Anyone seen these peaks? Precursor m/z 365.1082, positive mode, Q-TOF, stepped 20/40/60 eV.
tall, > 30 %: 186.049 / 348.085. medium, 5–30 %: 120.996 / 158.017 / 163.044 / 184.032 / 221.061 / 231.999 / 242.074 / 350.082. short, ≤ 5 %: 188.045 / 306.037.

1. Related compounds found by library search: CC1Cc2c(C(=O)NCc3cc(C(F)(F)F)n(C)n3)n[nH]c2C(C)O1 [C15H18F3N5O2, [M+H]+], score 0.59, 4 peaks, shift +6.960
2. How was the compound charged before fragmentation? [M+NH4]+
3. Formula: C15H19ClFNO3S
4. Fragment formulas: 348.085 C15H20ClFNO3S+, 231.999 C9H8ClFNOS+, 186.049 C9H10ClFN+, 184.032 C9H8ClFN+, 158.017 C7H6ClFN+
5. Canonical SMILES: CC(C)S(=O)(=O)C(C)C(=O)N1CCCc2cc(Cl)cc(F)c21
